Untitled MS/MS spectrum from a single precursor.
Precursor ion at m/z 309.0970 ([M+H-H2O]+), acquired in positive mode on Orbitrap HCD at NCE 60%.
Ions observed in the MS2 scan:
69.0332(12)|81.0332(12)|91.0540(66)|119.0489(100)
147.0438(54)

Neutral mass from [M+H-H2O]+: 309.0970 + 17.0033 = 326.1003 Da.
For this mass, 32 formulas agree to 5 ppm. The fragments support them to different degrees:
C11H14F4N4O3 +0.3 ppm, 100%
C15H18O8 +0.4 ppm, 100%
C10H15N8O3P -0.6 ppm, 100%
C16H22O3S2 -2.3 ppm, 100%
C16H14N4O4 -3.7 ppm, 100%
Tied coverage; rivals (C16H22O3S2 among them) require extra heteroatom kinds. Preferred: C15H18O8, +0.4 ppm, RDBE 7.
Peak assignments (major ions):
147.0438 C9H7O2+, loss of an anhydrohexose (C6H10O5)
119.0489 C8H7O+, loss of C7H10O6
91.0540 C7H7+, loss of C8H10O7; benzyl/tropylium
81.0332 C5H5O+, loss of C10H12O6
69.0332 C4H5O+, loss of C11H12O6
Explained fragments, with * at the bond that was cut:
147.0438 *C(=O)C=Cc1ccccc1O
119.0489 *C=Cc1ccccc1O
So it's C1(OC(=O)C=Cc2ccccc2O)OC(CO)C(O)C(O)C1O, which fits C15H18O8.
